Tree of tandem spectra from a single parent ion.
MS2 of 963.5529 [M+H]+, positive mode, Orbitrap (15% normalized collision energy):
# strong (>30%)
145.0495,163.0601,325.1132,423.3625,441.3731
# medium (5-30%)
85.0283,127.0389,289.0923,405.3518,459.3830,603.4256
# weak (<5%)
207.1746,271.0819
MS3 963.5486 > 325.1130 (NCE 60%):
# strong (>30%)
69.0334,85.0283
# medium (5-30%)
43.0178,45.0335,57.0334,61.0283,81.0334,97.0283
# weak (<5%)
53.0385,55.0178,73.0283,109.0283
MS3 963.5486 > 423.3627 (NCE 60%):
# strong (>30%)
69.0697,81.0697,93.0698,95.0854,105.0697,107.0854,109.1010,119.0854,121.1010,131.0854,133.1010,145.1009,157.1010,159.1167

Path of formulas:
C48H83O19+ -(C18H36O18)-> C30H47O+
Q: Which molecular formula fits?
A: C48H82O19
Q: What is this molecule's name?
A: Mogroside III A1
Q: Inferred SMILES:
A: CC(CCC(OC1OC(COC2OC(CO)C(O)C(O)C2O)C(O)C(O)C1OC1OC(CO)C(O)C(O)C1O)C(C)(C)O)C1CCC2(C)C3CC=C4C(CCC(O)C4(C)C)C3(C)C(O)CC12C
